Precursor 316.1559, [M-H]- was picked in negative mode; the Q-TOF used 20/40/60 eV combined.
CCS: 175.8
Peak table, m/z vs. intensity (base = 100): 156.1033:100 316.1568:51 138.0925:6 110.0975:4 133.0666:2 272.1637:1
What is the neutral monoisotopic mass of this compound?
317.1627
Precursor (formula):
C18H22NO4-
Determine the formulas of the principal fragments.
156.1033 C8H14NO2-; 138.0925 C8H12NO-; 110.0975 C7H12N-
Propose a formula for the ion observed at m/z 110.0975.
C7H12N-
What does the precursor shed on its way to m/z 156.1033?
C10H8O2
Empirical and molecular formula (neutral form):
C18H23NO4
rdbe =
8
Detected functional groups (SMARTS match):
carboxylic acid; amide; benzene ring; piperidine
Which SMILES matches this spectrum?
O=C(O)CCC1CCCCN1C(=O)C1OCCc2ccccc21
Library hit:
3-[1-(3,4-dihydro-1H-2-benzopyran-1-carbonyl)piperidin-2-yl]propanoic acid
